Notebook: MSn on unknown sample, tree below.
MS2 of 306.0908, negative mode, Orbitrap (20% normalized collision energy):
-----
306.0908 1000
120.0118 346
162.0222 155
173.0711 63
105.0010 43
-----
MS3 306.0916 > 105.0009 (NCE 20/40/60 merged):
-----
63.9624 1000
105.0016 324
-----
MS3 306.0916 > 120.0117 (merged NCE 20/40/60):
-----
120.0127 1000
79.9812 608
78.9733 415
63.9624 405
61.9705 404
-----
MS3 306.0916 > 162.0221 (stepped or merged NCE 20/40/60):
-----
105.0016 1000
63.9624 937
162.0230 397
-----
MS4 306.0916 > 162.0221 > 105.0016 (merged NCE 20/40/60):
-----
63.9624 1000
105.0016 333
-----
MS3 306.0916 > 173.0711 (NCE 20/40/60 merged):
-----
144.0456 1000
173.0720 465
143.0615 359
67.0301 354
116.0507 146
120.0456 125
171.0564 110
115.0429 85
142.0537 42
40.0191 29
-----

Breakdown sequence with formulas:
C14H16N3O3S- -(C11H11N3O)-> C3H5O2S-
C14H16N3O3S- -(C11H10N2O)-> C3H6NO2S-
C14H16N3O3S- -(C9H8N2)-> C5H8NO3S- -(C2H3NO)-> C3H5O2S-
C14H16N3O3S- -(C4H7NO2S)-> C10H9N2O-
Q: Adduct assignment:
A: [M-H]-
Q: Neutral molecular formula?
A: C14H17N3O3S
Q: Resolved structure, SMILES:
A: O=S(=O)(NCC(O)c1ccc(-n2cccn2)cc1)C1CC1
